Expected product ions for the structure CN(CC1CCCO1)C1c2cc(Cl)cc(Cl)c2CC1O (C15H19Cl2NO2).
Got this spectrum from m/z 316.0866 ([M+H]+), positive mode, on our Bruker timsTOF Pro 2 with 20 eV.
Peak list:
316.087   48,
200.988   12,
166.018   3,
116.108   100,
85.065   7
CCS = 167.3
